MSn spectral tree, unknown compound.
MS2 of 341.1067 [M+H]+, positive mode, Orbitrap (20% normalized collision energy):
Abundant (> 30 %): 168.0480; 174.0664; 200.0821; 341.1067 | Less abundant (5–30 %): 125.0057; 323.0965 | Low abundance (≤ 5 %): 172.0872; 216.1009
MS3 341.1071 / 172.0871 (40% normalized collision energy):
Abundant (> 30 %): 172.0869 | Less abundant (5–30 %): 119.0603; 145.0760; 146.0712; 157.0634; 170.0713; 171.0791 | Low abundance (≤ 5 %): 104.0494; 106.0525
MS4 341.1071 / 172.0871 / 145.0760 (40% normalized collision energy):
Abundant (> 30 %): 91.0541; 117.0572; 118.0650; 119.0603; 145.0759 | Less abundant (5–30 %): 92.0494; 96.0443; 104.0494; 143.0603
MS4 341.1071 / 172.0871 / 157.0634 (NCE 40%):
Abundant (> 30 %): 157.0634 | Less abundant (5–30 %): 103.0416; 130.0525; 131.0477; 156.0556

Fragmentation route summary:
C17H17N4O2S+, minus C7H7NO2S gives C10H10N3+, minus CHN gives C9H9N2+
C17H17N4O2S+, minus C7H7NO2S gives C10H10N3+, minus CH3 gives C9H7N3+
formula	C17H16N4O2S
smiles	Cc1csc(C(=O)NCCn2ccn3nc(-c4ccco4)cc23)c1
